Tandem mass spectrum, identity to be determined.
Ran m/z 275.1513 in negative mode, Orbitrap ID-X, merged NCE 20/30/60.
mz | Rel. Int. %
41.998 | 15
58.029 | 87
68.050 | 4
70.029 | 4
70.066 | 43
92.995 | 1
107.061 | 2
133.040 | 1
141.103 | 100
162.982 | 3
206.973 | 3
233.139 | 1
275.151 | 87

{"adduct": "[M-H]-", "neutral_mass": "276.1586", "precursor_ion": "C14H19N4O2-", "fragments": "141.103 C7H13N2O-; 70.066 C4H8N-; 70.029 C3H4NO-; 58.029 C2H4NO-; 41.998 CNO-", "diagnostic_ions": "41.998 = cyanate", "formula": "C14H20N4O2", "rdbe": "7", "groups": "amide, urea, pyridine", "smiles": "CC(=O)N1CCCN(C(=O)Nc2ccncc2C)CC1"}
